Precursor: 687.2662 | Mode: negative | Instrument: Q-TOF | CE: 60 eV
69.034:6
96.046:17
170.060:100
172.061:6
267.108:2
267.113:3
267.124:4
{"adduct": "[2M-H]-", "formula": "C18H20N2O5", "smiles": "COCC(NC(=O)CCNC(=O)c1ccc2ccccc2c1)C(=O)O"}
